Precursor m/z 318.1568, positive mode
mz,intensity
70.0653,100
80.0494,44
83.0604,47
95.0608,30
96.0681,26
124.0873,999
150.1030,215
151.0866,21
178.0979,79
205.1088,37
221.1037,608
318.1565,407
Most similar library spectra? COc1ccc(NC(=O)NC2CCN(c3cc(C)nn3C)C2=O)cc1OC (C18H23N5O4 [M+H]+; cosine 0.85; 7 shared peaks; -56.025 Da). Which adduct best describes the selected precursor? [M+H]+. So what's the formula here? C15H19N5O3. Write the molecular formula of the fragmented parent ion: C15H20N5O3+. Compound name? (7aS)-2-[1-(1,3-dimethyl-1H-pyrazol-5-yl)-2-oxopyrrolidin-3-yl]-hexahydro-1H-pyrrolo[1,2-c]imidazole-1,3-dione. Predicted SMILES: Cc1cc(N2CCC(N3C(=O)C4CCCN4C3=O)C2=O)n(C)n1. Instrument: Bruker timsTOF Pro 2. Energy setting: 40 eV. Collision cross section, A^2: 175.8.
